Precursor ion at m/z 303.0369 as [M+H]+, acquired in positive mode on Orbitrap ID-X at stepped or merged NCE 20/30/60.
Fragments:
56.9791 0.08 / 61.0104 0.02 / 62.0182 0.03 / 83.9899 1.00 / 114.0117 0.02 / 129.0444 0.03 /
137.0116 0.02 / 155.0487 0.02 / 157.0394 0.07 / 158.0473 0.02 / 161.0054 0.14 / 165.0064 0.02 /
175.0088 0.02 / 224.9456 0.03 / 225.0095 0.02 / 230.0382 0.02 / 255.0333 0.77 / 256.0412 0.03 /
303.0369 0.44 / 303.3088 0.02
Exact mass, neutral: 302.0296. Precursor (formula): C13H11N4OS2+. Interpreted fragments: 255.0333 C12H7N4OS+. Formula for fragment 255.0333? C12H7N4OS+. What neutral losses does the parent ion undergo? CH4S (methanethiol) to 255.0333. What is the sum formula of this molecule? C13H10N4OS2. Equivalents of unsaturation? 11. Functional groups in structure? thioether; benzene ring; furan. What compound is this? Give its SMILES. c1ccc2oc(-c3nn4c(CSC)nnc4s3)cc2c1.
